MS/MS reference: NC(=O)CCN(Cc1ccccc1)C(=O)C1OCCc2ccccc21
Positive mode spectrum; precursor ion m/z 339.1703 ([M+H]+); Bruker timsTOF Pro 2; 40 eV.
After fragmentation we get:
| m/z | rel. int. | ion |
|---|---|---|
| 91.055 | 26 | C7H7+ |
| 103.055 | 2 | C8H7+ |
| 105.071 | 11 | C8H9+ |
| 115.055 | 3 | C9H7+ |
| 131.049 | 2 | C9H7O+ |
| 133.065 | 100 | C9H9O+ |
| 205.102 | 5 |  |
| 223.112 | 12 |  |
Collision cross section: 259.9
